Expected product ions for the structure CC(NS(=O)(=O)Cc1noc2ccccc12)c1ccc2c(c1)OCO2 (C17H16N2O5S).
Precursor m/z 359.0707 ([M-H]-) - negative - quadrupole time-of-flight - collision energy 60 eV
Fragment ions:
63.9617 7
64.9695 2
77.9646 2
90.0342 3
91.0183 18
93.0338 18
106.0410 14
117.0346 11
118.0294 100
119.0501 6
121.0291 13
132.0445 9
Ion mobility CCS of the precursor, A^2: 178.9
